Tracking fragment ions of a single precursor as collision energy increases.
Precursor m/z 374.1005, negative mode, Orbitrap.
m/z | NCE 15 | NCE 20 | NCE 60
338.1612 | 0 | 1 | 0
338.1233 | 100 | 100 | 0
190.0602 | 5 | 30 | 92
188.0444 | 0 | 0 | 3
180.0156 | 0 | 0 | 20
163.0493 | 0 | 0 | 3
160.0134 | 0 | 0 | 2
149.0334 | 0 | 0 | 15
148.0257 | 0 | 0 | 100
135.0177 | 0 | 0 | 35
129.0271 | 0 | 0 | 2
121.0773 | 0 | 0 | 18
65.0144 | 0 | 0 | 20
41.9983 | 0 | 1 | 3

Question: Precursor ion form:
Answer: [M+Cl]-
Question: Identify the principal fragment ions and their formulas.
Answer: 338.1233 C15H15F3N5O-; 190.0602 C7H7F3N3-; 149.0334 C5H4F3N2-; 135.0177 C4H2F3N2-; 121.0773 C7H9N2-; 65.0144 C3HN2-
Question: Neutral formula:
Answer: C15H16F3N5O
Question: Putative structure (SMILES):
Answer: n12nc(C(F)(F)F)cc1CN(C(=O)Nc1cc(C)nc(C)c1)CC2
